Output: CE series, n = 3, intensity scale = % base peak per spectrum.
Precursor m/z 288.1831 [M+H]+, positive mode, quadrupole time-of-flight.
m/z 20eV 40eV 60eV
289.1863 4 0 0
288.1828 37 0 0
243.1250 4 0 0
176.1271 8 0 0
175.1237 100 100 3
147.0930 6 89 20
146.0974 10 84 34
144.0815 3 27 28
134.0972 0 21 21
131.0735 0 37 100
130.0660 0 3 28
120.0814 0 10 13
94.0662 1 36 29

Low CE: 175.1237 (C11H15N2+) most intense. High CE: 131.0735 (C9H9N+) most intense.
1. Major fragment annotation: 175.1237 C11H15N2+; 147.0930 C9H11N2+; 146.0974 C10H12N+; 144.0815 C10H10N+; 134.0972 C9H12N+; 131.0735 C9H9N+; 130.0660 C9H8N+; 120.0814 C8H10N+
2. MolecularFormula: C15H21N5O
3. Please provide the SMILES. Cc1cccc(C2CCCN2Cc2nc(N(C)C)no2)n1
4. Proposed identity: N,N-dimethyl-5-{[2-(6-methylpyridin-2-yl)pyrrolidin-1-yl]methyl}-1,2,4-oxadiazol-3-amine
